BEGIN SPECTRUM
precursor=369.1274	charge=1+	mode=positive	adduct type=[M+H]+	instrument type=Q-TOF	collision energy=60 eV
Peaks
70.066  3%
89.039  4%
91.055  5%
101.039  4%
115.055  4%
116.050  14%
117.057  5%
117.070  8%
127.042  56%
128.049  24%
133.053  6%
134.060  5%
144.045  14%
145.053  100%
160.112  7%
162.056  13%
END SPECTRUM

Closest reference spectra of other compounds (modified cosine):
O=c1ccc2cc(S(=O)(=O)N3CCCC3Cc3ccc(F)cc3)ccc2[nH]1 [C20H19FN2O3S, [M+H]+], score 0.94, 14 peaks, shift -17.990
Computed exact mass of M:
368.1195
Composition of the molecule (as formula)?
C20H20N2O3S
Signature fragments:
91.055 = benzyl/tropylium; 70.066 = pyrrolinium (proline/pyrrolidine immonium)
Tentative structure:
O=c1ccc2cc(S(=O)(=O)N3CCCC3Cc3ccccc3)ccc2[nH]1
Record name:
6-[(2-benzylpyrrolidin-1-yl)sulfonyl]-1,2-dihydroquinolin-2-one
